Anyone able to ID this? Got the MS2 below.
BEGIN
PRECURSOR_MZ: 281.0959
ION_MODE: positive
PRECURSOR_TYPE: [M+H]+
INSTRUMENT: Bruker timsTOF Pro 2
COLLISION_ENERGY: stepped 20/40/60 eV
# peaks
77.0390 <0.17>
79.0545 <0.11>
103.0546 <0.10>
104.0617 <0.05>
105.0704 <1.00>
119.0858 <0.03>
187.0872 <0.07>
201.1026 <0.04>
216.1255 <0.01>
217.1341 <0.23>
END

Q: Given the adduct [M+H]+, what is the neutral mass? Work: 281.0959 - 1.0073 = 280.0886 Da.
Considering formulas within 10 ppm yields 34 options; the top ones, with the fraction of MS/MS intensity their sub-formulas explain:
C13H16N2O3S +1.6 ppm, 97%
C8H11F3N6O2 -3.3 ppm, 84%
C13H13FN2O4 +9.6 ppm, 84%
The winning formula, C13H16N2O3S, shows a +1.6 ppm deviation and RDBE 7.
With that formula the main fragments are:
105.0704 C8H9+, loss of C5H8N2O3S
104.0617 C8H8+, loss of C5H9N2O3S
103.0546 C8H7+, loss of C5H10N2O3S
79.0545 C6H7+, loss of C7H10N2O3S
77.0390 C6H5+, loss of C7H12N2O3S; phenyl
Fragmentation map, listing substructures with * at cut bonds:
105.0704 *Cc1ccccc1C
104.0617 *Cc1ccccc1C
103.0546 *Cc1ccccc1C
79.0545 *c1ccccc1*
Solution: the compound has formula C13H16N2O3S and SMILES CCc1nnc(CS(=O)(=O)Cc2ccccc2C)o1.
